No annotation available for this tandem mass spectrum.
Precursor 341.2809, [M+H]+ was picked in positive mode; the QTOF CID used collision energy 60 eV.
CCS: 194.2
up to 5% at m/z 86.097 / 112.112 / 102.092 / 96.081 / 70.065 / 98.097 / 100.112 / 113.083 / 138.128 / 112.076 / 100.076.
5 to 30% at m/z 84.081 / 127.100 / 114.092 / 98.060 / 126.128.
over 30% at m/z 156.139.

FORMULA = C19H36N2O3
SMILES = CCC1CN(C(CC)C(=O)NCCOC2CCCCCC2)CCO1
